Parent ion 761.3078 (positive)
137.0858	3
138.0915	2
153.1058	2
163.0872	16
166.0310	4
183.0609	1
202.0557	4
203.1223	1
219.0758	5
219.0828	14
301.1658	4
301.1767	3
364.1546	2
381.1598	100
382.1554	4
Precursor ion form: [2M+H]+
Best-fit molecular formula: C17H24N4O4S
Structure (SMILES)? CCc1cnccc1CNC(=O)N1CC2(C1)C(C(=O)NC)CCS2(=O)=O
Instrument: Bruker timsTOF Pro 2
Which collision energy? 20/40/60 eV combined
CCS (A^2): 278.0
